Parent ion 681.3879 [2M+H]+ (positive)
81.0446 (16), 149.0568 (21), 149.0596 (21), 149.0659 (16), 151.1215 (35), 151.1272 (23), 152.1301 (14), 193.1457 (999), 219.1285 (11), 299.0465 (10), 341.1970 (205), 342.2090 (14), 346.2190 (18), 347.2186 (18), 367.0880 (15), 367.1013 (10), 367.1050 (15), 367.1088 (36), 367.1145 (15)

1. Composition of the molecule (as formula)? C19H24N4O2
2. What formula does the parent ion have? C38H49N8O4+
3. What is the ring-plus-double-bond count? 10
4. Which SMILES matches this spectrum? CCc1ccc(O)c(C(=O)N2CCC(c3nnc4n3CCC4)CC2)c1
5. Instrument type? Bruker timsTOF Pro 2
6. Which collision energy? 60 eV
7. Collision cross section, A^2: 255.9
